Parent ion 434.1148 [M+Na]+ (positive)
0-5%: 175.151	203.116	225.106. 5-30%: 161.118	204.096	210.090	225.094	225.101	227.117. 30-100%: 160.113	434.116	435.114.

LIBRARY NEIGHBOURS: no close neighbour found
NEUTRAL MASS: 411.1253
FORMULA: C21H21N3O4S
FRAGMENTS: 227.117 C12H16N2NaO+, 225.106 C11H17N2OS+, 225.101 C12H14N2NaO+, 160.113 C11H14N+
SMILES: Cc1ccc(N2CCCC(NS(=O)(=O)c3ccccc3-c3ccno3)C2=O)cc1
NAME: N-[1-(4-methylphenyl)-2-oxopiperidin-3-yl]-2-(1,2-oxazol-5-yl)benzene-1-sulfonamide
INSTRUMENT: Bruker timsTOF Pro 2
COLLISION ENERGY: 40 eV
CCS: 199.8
